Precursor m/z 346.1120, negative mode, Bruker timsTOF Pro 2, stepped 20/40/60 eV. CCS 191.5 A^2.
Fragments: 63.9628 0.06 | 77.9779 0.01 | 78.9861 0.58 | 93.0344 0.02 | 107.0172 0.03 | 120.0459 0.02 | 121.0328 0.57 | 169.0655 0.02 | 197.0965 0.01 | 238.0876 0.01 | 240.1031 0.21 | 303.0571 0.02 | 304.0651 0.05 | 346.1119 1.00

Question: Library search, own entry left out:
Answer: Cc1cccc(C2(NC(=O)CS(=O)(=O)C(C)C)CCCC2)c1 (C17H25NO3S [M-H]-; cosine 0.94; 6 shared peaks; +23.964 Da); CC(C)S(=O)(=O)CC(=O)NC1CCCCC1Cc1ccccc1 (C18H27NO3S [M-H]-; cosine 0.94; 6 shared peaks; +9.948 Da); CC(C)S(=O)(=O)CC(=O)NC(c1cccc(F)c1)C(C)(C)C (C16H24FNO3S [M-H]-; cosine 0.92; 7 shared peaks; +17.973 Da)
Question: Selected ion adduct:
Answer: [M-H]-
Question: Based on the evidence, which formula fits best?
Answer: C18H21NO4S
Question: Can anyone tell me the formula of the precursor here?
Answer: C18H20NO4S-
Question: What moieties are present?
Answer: amide; sulfone; benzene ring
Question: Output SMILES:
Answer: CC(C)S(=O)(=O)CC(=O)NCc1ccc(Oc2ccccc2)cc1
Question: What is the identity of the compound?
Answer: N-[(4-phenoxyphenyl)methyl]-2-(propane-2-sulfonyl)acetamide
